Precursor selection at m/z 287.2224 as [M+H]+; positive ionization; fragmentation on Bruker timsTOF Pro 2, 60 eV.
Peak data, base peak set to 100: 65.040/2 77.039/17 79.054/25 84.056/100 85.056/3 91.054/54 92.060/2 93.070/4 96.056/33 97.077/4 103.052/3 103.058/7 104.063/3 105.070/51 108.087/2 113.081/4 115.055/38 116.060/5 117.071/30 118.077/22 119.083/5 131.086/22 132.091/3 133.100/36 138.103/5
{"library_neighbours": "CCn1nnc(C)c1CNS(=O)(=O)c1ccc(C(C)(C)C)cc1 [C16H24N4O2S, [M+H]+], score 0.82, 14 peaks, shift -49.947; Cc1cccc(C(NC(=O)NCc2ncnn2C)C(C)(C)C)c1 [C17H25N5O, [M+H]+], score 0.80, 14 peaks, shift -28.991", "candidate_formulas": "C17H26N4 (-2.2 ppm), C16H30O4 (+2.5 ppm), C17H31FS (+7.2 ppm); 6 CHNOPSFCl formulas within 10 ppm", "formula": "C17H26N4", "smiles": "CCCn1c(C)nnc1CNC(C)c1cccc(C)c1C"}
